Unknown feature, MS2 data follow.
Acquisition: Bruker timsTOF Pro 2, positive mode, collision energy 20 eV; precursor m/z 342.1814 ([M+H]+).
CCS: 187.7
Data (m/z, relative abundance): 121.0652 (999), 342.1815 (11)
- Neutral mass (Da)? 341.1739
- What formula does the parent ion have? C19H24N3O3+
- What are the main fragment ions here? 121.0652 C8H9O+
- What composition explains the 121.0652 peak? C8H9O+
- Single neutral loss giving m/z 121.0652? C11H15N3O2
- Characteristic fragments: 121.0652 = methoxybenzyl
- What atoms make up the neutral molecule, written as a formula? C19H23N3O3
- double_bond_equivalents: 10
- Identify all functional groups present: amide, methoxy, tertiary amine, benzene ring
- Give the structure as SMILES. COc1ccc(CN(C)CC(=O)Nc2ccc(NC(C)=O)cc2)cc1
